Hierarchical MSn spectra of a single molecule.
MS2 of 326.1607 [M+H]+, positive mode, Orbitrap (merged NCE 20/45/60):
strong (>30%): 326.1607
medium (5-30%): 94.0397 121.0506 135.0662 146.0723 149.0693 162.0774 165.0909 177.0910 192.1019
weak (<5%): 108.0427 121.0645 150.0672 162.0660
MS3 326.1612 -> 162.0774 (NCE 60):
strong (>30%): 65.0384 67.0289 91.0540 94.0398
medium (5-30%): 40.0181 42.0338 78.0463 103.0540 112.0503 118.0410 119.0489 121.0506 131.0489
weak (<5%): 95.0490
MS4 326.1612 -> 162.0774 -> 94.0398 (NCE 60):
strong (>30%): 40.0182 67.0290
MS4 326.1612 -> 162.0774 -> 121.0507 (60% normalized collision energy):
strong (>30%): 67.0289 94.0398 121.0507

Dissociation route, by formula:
C17H20N5O2+ -(C10H12O2)-> C7H8N5+ -(C2H3N)-> C5H5N4+
Question: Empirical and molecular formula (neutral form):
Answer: C17H19N5O2
Question: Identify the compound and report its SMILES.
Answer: COc1cc2c(cc1OC)CN(c1nccn3c(C)nnc13)CC2
